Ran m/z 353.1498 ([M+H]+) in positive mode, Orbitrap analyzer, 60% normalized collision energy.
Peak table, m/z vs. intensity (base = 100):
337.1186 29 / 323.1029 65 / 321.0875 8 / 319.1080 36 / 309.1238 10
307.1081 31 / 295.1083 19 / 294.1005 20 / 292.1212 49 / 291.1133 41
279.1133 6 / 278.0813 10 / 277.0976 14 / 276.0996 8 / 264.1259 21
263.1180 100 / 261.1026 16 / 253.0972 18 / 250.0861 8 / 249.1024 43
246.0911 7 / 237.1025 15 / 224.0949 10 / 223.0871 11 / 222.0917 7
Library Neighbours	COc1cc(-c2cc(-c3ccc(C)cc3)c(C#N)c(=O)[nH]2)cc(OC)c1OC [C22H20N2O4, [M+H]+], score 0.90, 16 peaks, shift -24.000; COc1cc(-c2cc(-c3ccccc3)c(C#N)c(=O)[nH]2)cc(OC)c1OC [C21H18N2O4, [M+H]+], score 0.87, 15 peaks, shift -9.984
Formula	C20H20N2O4
Fragments	323.1029 C18H15N2O4+, 292.1212 C18H16N2O2+, 263.1180 C17H15N2O+
Class	Pyridines and derivatives / Phenylpyridines
Smiles	COc1cc(-c2cc(-c3cccc(O)c3)cnc2N)cc(OC)c1OC
